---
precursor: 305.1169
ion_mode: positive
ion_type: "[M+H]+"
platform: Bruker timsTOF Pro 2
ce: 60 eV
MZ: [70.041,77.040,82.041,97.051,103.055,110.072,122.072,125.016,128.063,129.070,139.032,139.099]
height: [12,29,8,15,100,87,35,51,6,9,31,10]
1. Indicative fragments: 125.016 = chlorobenzyl; 77.040 = phenyl
2. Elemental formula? C15H17ClN4O
3. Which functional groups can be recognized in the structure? amide, benzene ring, aryl chloride
4. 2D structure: C(CC(=O)NCc1nncn1C1CC1)c1cccc(Cl)c1
